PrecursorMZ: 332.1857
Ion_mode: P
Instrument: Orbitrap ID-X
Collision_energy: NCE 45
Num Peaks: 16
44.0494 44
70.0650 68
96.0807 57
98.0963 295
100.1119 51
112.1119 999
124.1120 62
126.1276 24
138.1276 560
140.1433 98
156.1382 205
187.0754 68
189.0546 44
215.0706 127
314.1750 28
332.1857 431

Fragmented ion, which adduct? [M+H]+. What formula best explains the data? C19H25NO4. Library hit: 7-[2-hydroxy-3-(4-methyl-1-piperidinyl)propoxy]-4-methyl-2H-chromen-2-one. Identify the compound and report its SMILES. Cc1cc(=O)oc2cc(OCC(O)CN3CCC(C)CC3)ccc12.
